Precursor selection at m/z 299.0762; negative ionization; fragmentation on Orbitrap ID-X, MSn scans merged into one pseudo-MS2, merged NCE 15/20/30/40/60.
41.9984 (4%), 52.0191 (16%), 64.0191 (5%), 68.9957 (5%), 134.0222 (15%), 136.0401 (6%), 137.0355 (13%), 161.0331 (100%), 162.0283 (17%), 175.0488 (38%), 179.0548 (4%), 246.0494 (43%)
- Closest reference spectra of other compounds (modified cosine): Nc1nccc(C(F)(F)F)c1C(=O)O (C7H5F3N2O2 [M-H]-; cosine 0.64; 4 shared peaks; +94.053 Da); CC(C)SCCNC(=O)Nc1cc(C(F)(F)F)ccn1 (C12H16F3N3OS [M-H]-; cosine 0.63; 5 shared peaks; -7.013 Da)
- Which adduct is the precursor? [M-H]-
- Neutral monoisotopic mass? 300.0834
- What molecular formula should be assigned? C12H11F3N4O2
- Tentative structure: CN(CCC#N)C(=O)C(=O)Nc1cc(C(F)(F)F)ccn1
